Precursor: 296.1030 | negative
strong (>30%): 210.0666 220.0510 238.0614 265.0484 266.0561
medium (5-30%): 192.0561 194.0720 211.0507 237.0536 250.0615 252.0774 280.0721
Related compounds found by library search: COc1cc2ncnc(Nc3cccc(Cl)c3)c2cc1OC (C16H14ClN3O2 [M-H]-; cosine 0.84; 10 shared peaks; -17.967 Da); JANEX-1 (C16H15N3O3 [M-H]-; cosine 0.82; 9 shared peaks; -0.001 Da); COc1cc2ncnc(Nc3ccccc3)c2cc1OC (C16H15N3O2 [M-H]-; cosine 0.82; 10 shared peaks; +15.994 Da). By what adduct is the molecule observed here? [M-H]-. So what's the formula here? C16H15N3O3. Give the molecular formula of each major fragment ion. 280.0721 C15H10N3O3-; 266.0561 C14H8N3O3-; 265.0484 C14H7N3O3-; 252.0774 C14H10N3O2-; 250.0615 C14H8N3O2-; 238.0614 C13H8N3O2-; 220.0510 C13H6N3O-. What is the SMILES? COc1cc2ncnc(Nc3cccc(O)c3)c2cc1OC. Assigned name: whi-p180. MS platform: Orbitrap ID-X. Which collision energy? NCE 60%.
